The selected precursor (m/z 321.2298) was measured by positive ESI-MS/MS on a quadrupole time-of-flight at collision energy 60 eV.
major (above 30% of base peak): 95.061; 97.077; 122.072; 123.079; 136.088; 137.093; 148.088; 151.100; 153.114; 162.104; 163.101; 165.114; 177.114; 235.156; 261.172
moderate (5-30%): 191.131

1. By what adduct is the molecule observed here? [M+H]+
2. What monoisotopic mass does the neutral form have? 320.2212
3. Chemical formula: C17H28N4O2
4. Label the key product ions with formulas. 177.114 C9H13N4+; 165.114 C8H13N4+; 153.114 C7H13N4+; 136.088 C7H10N3+; 122.072 C6H8N3+
5. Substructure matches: pyrimidine
6. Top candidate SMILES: Cc1cnc(N(C)CC2CCCO2)nc1N(C)CC1CCCO1
